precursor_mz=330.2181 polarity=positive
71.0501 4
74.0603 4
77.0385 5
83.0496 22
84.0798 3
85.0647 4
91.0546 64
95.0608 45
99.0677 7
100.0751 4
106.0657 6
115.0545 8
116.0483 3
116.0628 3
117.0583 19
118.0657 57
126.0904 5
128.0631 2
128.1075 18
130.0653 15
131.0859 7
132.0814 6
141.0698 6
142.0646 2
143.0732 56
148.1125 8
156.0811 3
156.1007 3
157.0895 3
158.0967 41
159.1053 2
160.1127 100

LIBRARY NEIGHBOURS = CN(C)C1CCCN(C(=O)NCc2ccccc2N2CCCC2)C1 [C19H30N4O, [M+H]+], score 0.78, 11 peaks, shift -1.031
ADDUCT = [M+H]+
NEUTRAL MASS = 329.2103
FORMULA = C19H27N3O2
FRAGMENTS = 160.1127 C11H14N+; 118.0657 C8H8N+; 91.0546 C7H7+
GROUPS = amide; pyridine
NAME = 4-(2-cyclopentylacetamido)-N-(pyridin-4-yl)cyclohexane-1-carboxamide
SMILES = O=C(CC1CCCC1)NC1CCC(C(=O)Nc2ccncc2)CC1
INSTRUMENT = Bruker timsTOF Pro 2
COLLISION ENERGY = 60 eV
CCS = 178.0
